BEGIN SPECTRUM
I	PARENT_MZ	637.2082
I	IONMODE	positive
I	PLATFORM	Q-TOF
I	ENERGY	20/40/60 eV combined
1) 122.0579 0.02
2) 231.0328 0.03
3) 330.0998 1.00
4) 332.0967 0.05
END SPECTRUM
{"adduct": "[2M+Na]+", "formula": "C13H17N5O2S", "smiles": "COc1ccc(-n2cnnc2SC(C)C(=O)N(C)C)cn1"}
